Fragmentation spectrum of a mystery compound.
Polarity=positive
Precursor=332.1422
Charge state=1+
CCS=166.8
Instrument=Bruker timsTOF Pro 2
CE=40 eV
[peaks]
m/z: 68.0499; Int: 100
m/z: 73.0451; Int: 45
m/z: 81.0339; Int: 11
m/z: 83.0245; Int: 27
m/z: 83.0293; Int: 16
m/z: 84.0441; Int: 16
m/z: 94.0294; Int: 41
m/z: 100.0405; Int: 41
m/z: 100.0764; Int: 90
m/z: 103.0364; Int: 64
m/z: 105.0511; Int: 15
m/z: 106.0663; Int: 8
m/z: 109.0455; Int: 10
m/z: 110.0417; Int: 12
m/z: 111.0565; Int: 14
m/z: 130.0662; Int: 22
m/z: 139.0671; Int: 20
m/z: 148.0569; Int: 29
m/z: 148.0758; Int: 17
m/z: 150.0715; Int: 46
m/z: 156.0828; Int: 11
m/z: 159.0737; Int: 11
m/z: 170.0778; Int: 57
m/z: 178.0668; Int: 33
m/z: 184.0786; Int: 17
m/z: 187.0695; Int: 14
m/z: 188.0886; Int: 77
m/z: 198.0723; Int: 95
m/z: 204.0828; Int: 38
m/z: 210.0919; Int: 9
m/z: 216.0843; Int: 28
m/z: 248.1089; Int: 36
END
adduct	[M+H]+
formula	C14H19F2N3O4
smiles	COC1CC(c2nc(C)no2)N(C(=O)C(F)(F)C2(O)CCC2)C1
